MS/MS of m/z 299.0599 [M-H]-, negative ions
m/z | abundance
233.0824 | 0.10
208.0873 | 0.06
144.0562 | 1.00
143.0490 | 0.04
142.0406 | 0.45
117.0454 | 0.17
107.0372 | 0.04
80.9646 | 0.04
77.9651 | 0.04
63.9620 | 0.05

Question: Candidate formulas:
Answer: C11H10F2N4O4 (+0.6 ppm), C14H12N4O2S (-3.1 ppm), C15H18Cl2O2 (-4.0 ppm); 25 CHNOPSFCl formulas within 5 ppm
Question: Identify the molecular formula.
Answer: C14H12N4O2S
Question: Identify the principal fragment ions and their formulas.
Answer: 144.0562 C8H6N3-, 142.0406 C8H4N3-, 63.9620 O2S-
Question: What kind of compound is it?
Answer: Diazanaphthalenes / Benzodiazines
Question: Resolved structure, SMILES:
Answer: c12ccccc1ncc(NS(=O)(=O)c1ccc(N)cc1)n2
Question: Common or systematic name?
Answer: sulfaquinoxaline
Question: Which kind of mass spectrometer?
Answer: Orbitrap ID-X
Question: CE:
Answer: NCE 60
